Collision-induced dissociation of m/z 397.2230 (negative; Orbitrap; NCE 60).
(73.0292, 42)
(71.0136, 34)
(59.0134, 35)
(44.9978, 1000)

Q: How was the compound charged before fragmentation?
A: [M+HCOO]-
Q: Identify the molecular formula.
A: C20H32O5
Q: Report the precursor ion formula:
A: C21H33O7-
Q: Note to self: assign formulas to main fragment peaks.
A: 73.0292 C3H5O2-; 71.0136 C3H3O2-; 59.0134 C2H3O2-; 44.9978 CHO2-
Q: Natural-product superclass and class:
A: Terpenoids / Diterpenoids
Q: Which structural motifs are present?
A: ester; ketone; alcohol
Q: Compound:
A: Sterebin B
Q: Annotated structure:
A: CC(=O)C=CC1C(C)(O)C(O)C(OC(C)=O)C2C(C)(C)CCCC21C
Q: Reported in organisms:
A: Stevia rebaudiana
